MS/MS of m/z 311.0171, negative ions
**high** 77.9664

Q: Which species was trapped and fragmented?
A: [M-H]-
Q: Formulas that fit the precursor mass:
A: C12H12N2O4S2 (+1.7 ppm), C12H7ClF2N4O2 (+5.8 ppm), C14H13ClO4S (+6.6 ppm), C12H15ClF2OS2 (+7.3 ppm); 90 CHNOPSFCl formulas within 10 ppm
Q: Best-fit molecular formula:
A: C12H12N2O4S2
Q: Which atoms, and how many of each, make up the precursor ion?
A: C12H11N2O4S2-
Q: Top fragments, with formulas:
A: 77.9664 NO2S-
Q: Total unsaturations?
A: 8
Q: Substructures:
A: carboxylic acid; sulfonamide; benzene ring; thiazole
Q: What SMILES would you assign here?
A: CC(NS(=O)(=O)c1csc(-c2ccccc2)n1)C(=O)O
Q: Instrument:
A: Bruker timsTOF Pro 2
Q: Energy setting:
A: 60 eV
Q: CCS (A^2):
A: 168.0
